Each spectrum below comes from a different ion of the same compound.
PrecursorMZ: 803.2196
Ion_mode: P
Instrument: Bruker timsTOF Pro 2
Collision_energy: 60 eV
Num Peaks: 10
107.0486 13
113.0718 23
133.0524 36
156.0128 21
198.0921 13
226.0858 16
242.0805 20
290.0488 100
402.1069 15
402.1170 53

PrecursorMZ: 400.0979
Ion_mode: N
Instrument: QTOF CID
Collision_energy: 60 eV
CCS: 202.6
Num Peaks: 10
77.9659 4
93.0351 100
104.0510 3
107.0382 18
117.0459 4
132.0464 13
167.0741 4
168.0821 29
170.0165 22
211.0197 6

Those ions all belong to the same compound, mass 401.1062 from 803.2196 as [2M+H]+, 401.1052 from 400.0979 as [M-H]-.
formula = C19H19N3O5S
fragments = from the [M-H]- precursor, 132.0464 C8H6NO-; 93.0351 C6H5O-; 77.9659 NO2S-
smiles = Cc1noc(NS(=O)(=O)c2ccc(NC(=O)COc3ccccc3)cc2)c1C
